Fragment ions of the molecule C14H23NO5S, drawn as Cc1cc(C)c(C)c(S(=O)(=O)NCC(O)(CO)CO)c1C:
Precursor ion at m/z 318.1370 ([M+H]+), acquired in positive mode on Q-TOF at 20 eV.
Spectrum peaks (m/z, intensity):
86.061	43 "C4H8NO+"
104.071	189 "C4H10NO2+"
133.102	1000 "C10H13+"
135.118	73 "C10H15+"
148.007	28 "C4H6NO3S+"
197.064	125 "C10H13O2S+"
214.090	21 "C10H16NO2S+"
226.090	92 "C11H16NO2S+"
300.128	34 "C14H22NO4S+"
318.137	137 "C14H24NO5S+"
